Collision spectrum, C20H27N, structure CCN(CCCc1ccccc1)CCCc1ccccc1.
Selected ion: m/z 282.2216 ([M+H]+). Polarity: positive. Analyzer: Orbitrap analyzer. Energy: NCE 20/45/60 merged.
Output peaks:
strong (>30%): 282.221 [C20H28N+] 91.054 [C7H7+]
medium (5-30%): 164.143 [C11H18N+]
weak (<5%): 119.085 [C9H11+]
